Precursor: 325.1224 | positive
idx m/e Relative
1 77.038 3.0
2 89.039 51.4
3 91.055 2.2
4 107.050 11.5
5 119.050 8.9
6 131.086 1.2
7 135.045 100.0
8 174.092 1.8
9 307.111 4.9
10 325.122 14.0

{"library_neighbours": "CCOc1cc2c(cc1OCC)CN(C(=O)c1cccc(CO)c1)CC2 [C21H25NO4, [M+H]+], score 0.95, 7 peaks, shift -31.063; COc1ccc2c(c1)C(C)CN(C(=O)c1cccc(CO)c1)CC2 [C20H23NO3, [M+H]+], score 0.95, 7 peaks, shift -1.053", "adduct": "[M+H]+", "candidate_formulas": "C8H17F5N6S (-1.3 ppm), C15H20N2O4S (+2.3 ppm), C18H17ClN4 (+2.9 ppm); 60 CHNOPSFCl formulas within 10 ppm", "formula": "C15H20N2O4S", "smiles": "c1ccc(CO)cc1C(=O)N1CCC(S(=O)(=O)NC2CC2)C1", "instrument": "Bruker timsTOF Pro 2", "collision_energy": "stepped 20/40/60 eV", "ccs": "174.5"}
